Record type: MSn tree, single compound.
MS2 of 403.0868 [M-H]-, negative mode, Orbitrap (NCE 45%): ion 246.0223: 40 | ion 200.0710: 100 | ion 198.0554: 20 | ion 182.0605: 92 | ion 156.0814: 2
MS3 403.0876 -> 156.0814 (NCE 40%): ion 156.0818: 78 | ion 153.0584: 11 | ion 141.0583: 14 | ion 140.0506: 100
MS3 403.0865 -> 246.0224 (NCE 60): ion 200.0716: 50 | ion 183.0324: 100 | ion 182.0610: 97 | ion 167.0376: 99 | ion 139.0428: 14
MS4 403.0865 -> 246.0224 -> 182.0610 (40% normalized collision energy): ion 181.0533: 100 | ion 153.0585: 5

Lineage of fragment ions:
C21H15N4O3S- -(C9H7N3)-> C12H8NO3S- -(O2S)-> C12H8NO-
Formula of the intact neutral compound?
C21H16N4O3S
Translate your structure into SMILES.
CN1C(=O)c2cccc3c(S(=O)(=O)Nc4cc(-c5ccccc5)[nH]n4)ccc1c23
